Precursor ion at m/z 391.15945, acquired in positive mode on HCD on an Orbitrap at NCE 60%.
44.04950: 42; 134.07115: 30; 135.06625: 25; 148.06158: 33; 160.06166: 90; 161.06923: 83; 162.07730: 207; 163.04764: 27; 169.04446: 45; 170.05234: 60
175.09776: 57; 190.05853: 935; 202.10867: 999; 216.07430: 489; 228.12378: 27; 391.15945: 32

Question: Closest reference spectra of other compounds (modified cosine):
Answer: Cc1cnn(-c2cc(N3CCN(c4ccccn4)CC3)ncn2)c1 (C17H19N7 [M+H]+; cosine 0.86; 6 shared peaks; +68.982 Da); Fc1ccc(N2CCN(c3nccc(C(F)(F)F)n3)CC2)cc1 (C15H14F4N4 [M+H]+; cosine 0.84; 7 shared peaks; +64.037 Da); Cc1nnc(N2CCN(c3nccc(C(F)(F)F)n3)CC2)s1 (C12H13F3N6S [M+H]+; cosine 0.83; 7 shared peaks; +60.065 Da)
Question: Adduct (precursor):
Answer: [M+H]+
Question: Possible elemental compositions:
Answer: C19H29ClFO3P (-1.3 ppm), C17H17F3N8 (-1.7 ppm), C12H23N8O5P (-1.9 ppm), C13H26Cl2F2N6O (+2.2 ppm), C21H27ClN2OS (-2.8 ppm); 58 CHNOPSFCl formulas within 5 ppm
Question: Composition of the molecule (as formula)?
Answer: C17H17F3N8
Question: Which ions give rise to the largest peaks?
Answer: 216.07430 C9H9F3N3+, 202.10867 C10H12N5+, 190.05853 C7H7F3N3+, 170.05234 C7H6F2N3+, 162.07730 C7H8N5+, 160.06166 C7H6N5+, 148.06158 C6H6N5+, 44.04950 C2H6N+
Question: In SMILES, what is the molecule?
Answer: FC(F)(F)c1ccnc(N2CCN(c3ncnc4c3ncn4C3CC3)CC2)n1
